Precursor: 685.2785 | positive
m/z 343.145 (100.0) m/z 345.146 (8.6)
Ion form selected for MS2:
[2M+H]+
What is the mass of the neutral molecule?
342.1362
Empirical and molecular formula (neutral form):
C14H22N4O4S
Instrument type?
Bruker timsTOF Pro 2
CE:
20 eV
Collision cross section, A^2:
256.2
